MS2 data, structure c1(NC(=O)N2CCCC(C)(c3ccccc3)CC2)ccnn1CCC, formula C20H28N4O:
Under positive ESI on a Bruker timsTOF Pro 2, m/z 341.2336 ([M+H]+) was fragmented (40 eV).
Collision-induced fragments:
pk 82.041 0.023 | pk 91.055 0.054 | pk 105.071 0.115 | pk 110.036 0.994 | pk 112.113 0.035 | pk 117.071 0.037 | pk 131.086 0.044 | pk 145.102 0.026 | pk 152.082 1.000 | pk 190.159 0.365 | pk 216.139 0.022
